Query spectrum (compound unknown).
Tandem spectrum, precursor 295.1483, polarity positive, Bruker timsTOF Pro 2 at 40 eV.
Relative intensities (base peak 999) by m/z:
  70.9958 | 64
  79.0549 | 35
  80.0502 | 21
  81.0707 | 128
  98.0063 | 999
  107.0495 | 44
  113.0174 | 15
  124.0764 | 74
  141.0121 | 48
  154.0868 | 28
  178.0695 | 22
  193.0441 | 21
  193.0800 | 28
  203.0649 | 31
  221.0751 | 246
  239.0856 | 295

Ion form [M+H]+; neutral M computed as 295.1483 - 1.0073 = 294.1410.
How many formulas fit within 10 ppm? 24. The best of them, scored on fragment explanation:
C12H23FN2O3S -1.1 ppm, 65%
C15H22N2O2S +2.8 ppm, 100%
C10H23ClN6S +5.7 ppm, 75%
C8H19FN8OS +8.0 ppm, 85%
C10H20F2N6S -9.5 ppm, 62%
Most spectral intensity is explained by C15H22N2O2S; it sits at +2.8 ppm with RDBE 6.
Explained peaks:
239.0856 C11H15N2O2S+, loss of butene (C4H8)
221.0751 C11H13N2OS+, loss of C4H10O
124.0764 C7H10NO+, loss of C8H13NOS
107.0495 C7H7O+, loss of C8H16N2OS
98.0063 C4H4NS+, loss of C11H19NO2
81.0707 C6H9+, loss of C9H14N2O2S
79.0549 C6H7+, loss of C9H16N2O2S
Putative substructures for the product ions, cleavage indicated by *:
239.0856 *OC(=O)C1CC2CCC1N2Cc1cscn1
221.0751 *C(=O)C1CC2CCC1N2Cc1cscn1
124.0764 *C(=O)C1CC2CCC1N2*
98.0063 *Cc1cscn1
Verdict: CC(C)(C)OC(=O)C1CC2CCC1N2Cc1cscn1 (formula C15H22N2O2S).
